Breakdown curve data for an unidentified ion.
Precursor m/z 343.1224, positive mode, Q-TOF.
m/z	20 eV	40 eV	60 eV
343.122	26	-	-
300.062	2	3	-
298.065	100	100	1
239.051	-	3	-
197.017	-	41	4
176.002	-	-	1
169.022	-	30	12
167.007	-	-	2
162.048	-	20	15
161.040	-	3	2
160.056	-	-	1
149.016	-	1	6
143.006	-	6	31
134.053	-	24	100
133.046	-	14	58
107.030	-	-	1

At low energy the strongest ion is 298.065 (C14H14ClFNO3+), but at high energy 134.053 (C9H7F+) outgrows it.
1. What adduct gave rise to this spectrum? [M+H]+
2. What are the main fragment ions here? 298.065 C14H14ClFNO3+; 197.017 C10H7ClFO+; 169.022 C9H7ClF+; 143.006 C7H5ClF+; 134.053 C9H7F+; 133.046 C9H6F+
3. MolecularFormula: C16H20ClFN2O3
4. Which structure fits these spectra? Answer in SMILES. CN(C)CCN(CC(=O)O)C(=O)C1CC1c1c(F)cccc1Cl
